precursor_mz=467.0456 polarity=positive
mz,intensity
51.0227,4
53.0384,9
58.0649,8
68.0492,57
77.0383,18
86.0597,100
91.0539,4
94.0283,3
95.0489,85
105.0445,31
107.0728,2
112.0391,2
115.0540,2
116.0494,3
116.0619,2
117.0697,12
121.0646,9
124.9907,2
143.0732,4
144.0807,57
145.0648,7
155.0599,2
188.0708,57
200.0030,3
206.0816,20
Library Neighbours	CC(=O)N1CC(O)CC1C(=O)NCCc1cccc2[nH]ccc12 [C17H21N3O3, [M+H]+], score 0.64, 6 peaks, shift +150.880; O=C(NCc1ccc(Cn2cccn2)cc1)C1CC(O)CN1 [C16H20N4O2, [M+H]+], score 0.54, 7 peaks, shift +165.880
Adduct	[M+H]+
Formula	C19H19IN2O4
Fragments	95.0489 C6H7O+; 86.0597 C4H8NO+; 68.0492 C4H6N+
Smiles	Cc1cc(I)ccc1NC(=O)C1CC(O)CN1C(=O)Oc1ccccc1
Name	phenyl 4-hydroxy-2-[(4-iodo-2-methylphenyl)carbamoyl]pyrrolidine-1-carboxylate
Instrument	Orbitrap ID-X
Collision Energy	NCE 60%
